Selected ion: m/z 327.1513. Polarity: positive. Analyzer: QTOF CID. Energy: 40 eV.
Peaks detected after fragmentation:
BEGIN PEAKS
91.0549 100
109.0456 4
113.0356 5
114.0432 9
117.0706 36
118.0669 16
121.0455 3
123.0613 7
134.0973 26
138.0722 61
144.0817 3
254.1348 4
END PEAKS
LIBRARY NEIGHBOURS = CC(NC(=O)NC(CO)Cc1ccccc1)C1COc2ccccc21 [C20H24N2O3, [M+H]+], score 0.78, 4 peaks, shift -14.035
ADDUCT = [M+H]+
FORMULA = C19H19FN2O2
FRAGMENTS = 138.0722 C8H9FN+, 123.0613 C8H8F+, 114.0432 C4H6N2O2+, 113.0356 C4H5N2O2+, 109.0456 C7H6F+
DIAGNOSTIC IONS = 109.0456 = fluorobenzyl
RDBE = 11
SMILES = O=C1NC(Cc2cccc(F)c2)C(=O)NC1CCc1ccccc1
